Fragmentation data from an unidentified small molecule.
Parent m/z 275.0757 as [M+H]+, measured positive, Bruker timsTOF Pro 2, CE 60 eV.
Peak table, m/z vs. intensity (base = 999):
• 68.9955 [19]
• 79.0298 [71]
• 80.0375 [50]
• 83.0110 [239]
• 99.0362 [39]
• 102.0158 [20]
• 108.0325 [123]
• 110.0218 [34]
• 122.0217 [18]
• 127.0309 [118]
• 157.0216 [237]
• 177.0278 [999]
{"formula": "C10H9F3N4O2", "smiles": "O=C(NCc1ccon1)c1ccn(CC(F)(F)F)n1"}
